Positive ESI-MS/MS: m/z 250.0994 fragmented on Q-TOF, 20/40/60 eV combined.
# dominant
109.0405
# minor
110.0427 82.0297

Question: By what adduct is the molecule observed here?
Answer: [M+H]+
Question: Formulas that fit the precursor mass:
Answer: C12H12FN3O2 (+3.1 ppm), C11H17ClFNO2 (-4.3 ppm), C15H11N3O (+7.7 ppm); 13 CHNOPSFCl formulas within 10 ppm
Question: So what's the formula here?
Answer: C12H12FN3O2
Question: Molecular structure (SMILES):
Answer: c1c(C(=O)Nc2ccc(F)cc2OC)cnn1C
Question: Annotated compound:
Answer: N-(4-fluoro-2-methoxyphenyl)-1-methyl-1H-pyrazole-4-carboxamide
